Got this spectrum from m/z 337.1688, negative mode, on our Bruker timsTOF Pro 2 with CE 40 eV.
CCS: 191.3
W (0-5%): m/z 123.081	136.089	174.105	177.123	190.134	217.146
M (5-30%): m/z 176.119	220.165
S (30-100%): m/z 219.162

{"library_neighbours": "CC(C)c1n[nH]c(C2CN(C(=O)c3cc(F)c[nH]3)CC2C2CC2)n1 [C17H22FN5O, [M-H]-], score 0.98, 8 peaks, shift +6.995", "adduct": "[M-H]-", "formula": "C16H26N4O2S", "fragments": "219.162 C12H19N4-, 190.134 C11H16N3-, 176.119 C10H14N3-", "smiles": "C=CCCS(=O)(=O)N1CC(c2nc(C(C)C)n[nH]2)C(C2CC2)C1"}
